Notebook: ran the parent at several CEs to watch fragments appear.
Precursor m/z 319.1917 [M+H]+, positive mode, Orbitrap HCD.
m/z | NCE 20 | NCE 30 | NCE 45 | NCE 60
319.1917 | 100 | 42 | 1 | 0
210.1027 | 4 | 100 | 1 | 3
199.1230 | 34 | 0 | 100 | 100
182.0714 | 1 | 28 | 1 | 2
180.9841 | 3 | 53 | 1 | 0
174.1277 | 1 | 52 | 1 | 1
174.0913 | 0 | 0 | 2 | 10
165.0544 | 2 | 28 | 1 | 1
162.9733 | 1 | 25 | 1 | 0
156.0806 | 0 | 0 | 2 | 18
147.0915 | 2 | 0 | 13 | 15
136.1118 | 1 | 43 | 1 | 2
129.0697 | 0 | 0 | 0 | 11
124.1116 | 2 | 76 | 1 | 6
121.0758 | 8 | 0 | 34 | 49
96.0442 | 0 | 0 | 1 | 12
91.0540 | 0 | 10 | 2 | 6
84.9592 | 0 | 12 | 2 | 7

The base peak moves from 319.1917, C20H23N4+, at the lowest energy to 199.1230, C13H15N2+, at the highest.
Formula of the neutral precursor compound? C20H22N4. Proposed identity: 3,7-dimethyl-2-[4-(2-pyridinyl)-1-piperazinyl]quinoline. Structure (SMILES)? Cc1ccc2cc(C)c(N3CCN(c4ccccn4)CC3)nc2c1.
